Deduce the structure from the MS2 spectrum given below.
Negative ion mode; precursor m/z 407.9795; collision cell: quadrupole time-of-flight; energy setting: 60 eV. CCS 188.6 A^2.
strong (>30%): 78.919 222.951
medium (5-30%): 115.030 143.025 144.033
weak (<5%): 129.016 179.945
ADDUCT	[M-H]-
FORMULA	C16H10BrF2N3O3
SMILES	C(NC(=O)c1c(O)cc(F)cc1F)c1noc(-c2cccc(Br)c2)n1
